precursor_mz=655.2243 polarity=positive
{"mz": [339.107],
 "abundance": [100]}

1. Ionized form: [2M+Na]+
2. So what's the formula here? C15H16N4O4
3. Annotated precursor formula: C30H32N8NaO8+
4. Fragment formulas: 339.107 C15H16N4NaO4+
5. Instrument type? Bruker timsTOF Pro 2
6. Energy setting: stepped 20/40/60 eV
7. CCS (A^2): 241.1
